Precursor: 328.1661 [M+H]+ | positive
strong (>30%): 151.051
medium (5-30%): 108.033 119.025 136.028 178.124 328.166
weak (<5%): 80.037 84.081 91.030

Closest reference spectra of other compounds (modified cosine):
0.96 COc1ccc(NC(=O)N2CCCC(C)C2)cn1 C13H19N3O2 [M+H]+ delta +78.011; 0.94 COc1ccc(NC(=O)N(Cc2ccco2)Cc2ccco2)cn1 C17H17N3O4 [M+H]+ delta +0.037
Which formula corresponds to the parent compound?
C18H21N3O3
What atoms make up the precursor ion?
C18H22N3O3+
Give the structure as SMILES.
COc1ccc(NC(=O)N2CCC(c3ccc(O)cc3)CC2)cn1
Name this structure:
4-(4-hydroxyphenyl)-N-(6-methoxypyridin-3-yl)piperidine-1-carboxamide
Which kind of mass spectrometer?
Bruker timsTOF Pro 2
Collision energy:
stepped 20/40/60 eV
CCS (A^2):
188.9
